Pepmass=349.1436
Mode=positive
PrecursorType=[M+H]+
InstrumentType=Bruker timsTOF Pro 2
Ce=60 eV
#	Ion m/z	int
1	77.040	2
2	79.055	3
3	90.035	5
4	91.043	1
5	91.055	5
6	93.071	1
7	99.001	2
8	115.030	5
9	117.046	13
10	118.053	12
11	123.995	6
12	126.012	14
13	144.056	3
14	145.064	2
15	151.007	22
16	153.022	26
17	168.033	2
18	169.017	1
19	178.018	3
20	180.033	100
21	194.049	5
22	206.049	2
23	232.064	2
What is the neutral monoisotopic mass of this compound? 348.1353. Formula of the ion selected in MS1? C17H22ClN4O2+. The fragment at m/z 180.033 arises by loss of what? C9H15NO2. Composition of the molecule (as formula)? C17H21ClN4O2. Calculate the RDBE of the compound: 9. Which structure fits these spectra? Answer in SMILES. Cc1c(Cl)cnc(N2CCC(C3CCC(C(N)=O)O3)CC2)c1C#N.
